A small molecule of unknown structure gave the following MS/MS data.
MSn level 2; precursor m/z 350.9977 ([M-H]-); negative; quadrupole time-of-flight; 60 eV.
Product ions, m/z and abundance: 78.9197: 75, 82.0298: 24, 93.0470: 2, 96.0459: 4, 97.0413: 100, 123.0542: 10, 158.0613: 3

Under [M-H]-, neutral M equals 350.9977 + 1.0073 = 352.0050 Da.
The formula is C14H13BrN2O4 (-2.5 ppm, RDBE 9).
Fragment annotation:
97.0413 C4H5N2O-, loss of C10H7BrO3
82.0298 C4H4NO-, loss of C10H8BrNO3
78.9197 Br-, loss of C14H12N2O4; bromide
Candidate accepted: O=C(O)c1coc(CN2CCOc3cc(Br)ccc3C2)n1, C14H13BrN2O4.
